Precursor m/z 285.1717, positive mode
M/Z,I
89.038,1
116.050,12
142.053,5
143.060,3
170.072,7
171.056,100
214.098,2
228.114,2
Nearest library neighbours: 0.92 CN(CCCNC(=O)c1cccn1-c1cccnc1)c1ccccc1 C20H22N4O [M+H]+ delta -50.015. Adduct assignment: [M+H]+. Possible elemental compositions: C16H20N4O (+2.5 ppm), C9H17FN10 (+7.9 ppm), C13H26F2O2S (+8.0 ppm); 16 CHNOPSFCl formulas within 10 ppm. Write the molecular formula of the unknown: C16H20N4O. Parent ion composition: C16H21N4O+. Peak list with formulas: 171.056 C10H7N2O+, 170.072 C10H8N3+, 142.053 C9H6N2+. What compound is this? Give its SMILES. CC1CN(C)CCN1C(=O)c1ccn(-c2ccccc2)n1. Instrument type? Bruker timsTOF Pro 2. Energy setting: 40 eV. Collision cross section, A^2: 167.3.
